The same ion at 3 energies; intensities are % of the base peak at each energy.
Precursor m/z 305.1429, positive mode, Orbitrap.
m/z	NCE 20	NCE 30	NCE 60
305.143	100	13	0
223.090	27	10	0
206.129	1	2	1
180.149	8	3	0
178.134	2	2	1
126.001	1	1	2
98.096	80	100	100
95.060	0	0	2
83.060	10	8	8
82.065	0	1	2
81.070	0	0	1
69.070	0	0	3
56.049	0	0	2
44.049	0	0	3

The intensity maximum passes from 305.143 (C15H21N4OS+) at low energy to 98.096 (C6H12N+) at high energy.
- Adduct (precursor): [M+H]+
- Molecular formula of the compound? C15H20N4OS
- Top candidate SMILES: Cc1nccn1CC1CCN(C(=O)Nc2cccs2)CC1
